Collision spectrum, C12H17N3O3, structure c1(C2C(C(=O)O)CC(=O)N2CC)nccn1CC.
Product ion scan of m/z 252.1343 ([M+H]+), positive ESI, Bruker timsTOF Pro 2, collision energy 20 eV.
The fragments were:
252.1346 100
207.0769 86
97.0763 63
156.0661 24
163.0870 15
179.0820 10
208.1447 8
234.1243 8
Collision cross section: 154.7
